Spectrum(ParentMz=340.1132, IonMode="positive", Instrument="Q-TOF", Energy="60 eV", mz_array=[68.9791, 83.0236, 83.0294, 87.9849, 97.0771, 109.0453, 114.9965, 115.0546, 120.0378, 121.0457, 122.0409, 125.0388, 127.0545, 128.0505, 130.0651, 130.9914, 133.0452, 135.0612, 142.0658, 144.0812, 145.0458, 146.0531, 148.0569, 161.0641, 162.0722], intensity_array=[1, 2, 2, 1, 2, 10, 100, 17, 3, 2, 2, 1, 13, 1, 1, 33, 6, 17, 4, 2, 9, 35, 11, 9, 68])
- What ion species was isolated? [M+H]+
- MolecularFormula: C15H18FN3O3S
- Give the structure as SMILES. CCn1nccc1S(=O)(=O)N1CC(O)CC1c1ccc(F)cc1
- Name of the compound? 1-[(1-ethyl-1H-pyrazol-5-yl)sulfonyl]-5-(4-fluorophenyl)pyrrolidin-3-ol
